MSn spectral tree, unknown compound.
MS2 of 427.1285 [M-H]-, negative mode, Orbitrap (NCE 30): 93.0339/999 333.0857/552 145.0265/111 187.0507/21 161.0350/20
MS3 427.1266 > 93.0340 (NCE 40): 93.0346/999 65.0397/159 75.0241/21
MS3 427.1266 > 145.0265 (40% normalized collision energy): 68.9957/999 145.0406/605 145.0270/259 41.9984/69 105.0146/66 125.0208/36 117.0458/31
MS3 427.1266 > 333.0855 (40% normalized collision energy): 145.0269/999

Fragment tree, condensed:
C23H18F3N2O3- -(C17H13F3N2O2)-> C6H5O-
C23H18F3N2O3- -(C16H14N2O3)-> C7H4F3-
C23H18F3N2O3- -(C6H6O)-> C17H12F3N2O2-
Formula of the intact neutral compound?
C23H19F3N2O3
Proposed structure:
c1ccc(OCCNC(=O)c2ccccc2NC(=O)c2ccccc2C(F)(F)F)cc1
Molecule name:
N-(2-phenoxyethyl)-2-{[2-(trifluoromethyl)benzoyl]amino}benzamide
